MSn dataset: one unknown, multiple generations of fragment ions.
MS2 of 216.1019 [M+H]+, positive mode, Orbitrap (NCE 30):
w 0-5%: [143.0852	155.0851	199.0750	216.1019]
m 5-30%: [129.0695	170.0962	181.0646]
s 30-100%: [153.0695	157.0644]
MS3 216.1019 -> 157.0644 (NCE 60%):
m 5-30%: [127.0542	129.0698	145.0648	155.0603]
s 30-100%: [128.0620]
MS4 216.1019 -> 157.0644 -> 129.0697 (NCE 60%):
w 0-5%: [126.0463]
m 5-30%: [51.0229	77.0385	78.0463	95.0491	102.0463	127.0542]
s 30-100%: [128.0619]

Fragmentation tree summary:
C13H14NO2+ -(C2H5NO)-> C11H9O+ -(CO)-> C10H9+
Question: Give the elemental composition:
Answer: C13H13NO2
Question: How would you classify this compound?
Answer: Naphthalenes
Question: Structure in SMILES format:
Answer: NC(Cc1cccc2ccccc12)C(=O)O
